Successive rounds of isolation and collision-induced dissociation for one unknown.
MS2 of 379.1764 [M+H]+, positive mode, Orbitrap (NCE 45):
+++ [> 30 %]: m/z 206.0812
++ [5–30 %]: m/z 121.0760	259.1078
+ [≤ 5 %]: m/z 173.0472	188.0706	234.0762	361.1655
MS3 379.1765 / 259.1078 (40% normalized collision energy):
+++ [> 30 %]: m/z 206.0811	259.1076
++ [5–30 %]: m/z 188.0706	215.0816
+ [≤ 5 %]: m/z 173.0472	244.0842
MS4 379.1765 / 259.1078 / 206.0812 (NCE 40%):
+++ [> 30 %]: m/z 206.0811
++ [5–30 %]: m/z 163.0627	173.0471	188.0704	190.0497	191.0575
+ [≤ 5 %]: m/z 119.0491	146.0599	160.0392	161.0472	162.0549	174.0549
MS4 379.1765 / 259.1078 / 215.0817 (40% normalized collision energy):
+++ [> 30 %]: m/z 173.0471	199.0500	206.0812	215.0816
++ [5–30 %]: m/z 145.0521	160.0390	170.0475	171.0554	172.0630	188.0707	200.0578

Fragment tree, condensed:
C21H23N4O3+, minus C7H8N2 gives C14H15N2O3+, minus C3H3N gives C11H12NO3+
C21H23N4O3+, minus C7H8N2 gives C14H15N2O3+, minus C2H4O gives C12H11N2O2+
1. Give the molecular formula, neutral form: C21H22N4O3
2. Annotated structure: COc1ccc2nc(C(=O)N3CCN(c4ccccn4)CC3)cc(OC)c2c1
